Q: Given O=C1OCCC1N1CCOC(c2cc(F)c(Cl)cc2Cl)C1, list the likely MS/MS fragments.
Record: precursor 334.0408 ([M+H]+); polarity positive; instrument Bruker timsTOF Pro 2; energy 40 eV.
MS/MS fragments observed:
>30%: [100.040, 182.017, 183.024, 217.994]
5-30%: [72.044, 170.017, 188.967, 190.983, 196.033, 204.986, 205.993, 215.978, 231.002, 232.002]
